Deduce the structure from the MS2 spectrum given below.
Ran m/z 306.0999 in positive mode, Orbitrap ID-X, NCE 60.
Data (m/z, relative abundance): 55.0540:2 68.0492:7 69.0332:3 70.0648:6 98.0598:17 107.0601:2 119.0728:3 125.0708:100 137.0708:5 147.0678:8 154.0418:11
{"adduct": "[M+H]+", "formula": "C15H16ClN3O2", "smiles": "Cc1ccc(NC(=O)Cn2cnc(C)c(C)c2=O)cc1Cl"}
